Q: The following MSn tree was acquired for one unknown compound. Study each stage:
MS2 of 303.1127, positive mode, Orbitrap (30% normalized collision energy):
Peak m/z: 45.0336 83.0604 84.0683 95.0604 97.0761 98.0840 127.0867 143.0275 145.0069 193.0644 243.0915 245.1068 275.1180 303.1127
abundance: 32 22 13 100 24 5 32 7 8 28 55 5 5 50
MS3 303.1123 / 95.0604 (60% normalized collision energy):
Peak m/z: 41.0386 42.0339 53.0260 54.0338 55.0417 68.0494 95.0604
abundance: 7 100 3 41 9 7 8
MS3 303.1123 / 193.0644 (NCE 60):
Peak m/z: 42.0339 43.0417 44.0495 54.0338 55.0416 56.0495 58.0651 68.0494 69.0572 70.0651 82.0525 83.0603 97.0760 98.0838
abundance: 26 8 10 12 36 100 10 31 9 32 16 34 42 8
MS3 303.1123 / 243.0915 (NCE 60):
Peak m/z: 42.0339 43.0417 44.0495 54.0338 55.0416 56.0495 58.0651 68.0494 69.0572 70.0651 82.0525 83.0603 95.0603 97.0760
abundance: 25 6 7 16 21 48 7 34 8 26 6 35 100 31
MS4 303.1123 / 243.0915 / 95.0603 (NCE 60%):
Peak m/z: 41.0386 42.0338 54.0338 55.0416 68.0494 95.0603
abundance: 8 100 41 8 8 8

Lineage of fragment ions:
C11H19N4O4S+, minus C6H12N2O4S gives C5H7N2+
C11H19N4O4S+, minus C5H6N2O gives C6H13N2O3S+
C11H19N4O4S+, minus C2H4O2 gives C9H15N4O2S+, minus C4H8N2O2S gives C5H7N2+
What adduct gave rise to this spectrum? [M+H]+. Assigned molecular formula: C11H18N4O4S. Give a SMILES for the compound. COCC(=O)N1CCN(S(=O)(=O)c2cn(C)cn2)CC1.
